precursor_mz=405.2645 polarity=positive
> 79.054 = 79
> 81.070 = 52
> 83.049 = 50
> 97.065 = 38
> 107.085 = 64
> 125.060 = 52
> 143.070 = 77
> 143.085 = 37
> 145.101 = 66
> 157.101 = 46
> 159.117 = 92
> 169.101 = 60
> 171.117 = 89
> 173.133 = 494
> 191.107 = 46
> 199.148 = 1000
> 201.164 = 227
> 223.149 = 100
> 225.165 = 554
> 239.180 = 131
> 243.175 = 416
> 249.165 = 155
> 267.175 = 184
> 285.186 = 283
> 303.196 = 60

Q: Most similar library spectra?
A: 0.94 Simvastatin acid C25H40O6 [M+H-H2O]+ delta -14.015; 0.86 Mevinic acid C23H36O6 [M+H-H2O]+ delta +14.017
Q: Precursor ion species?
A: [M+H]+
Q: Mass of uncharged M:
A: 404.2563
Q: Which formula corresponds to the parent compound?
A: C24H36O5
Q: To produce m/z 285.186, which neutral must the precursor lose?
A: C5H12O3
Q: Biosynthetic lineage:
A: Polyketides; Cyclic polyketides
Q: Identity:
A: lovastatin
Q: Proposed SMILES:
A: CCC(C)C(=O)OC1CC(C)C=C2C=CC(C)C(CCC3CC(O)CC(=O)O3)C21
Q: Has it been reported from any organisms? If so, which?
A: Aspergillus terreus, Monascus ruber, Monascus purpureus, Monascus pilosus and others
Q: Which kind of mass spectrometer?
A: Orbitrap ID-X
Q: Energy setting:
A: NCE 20%
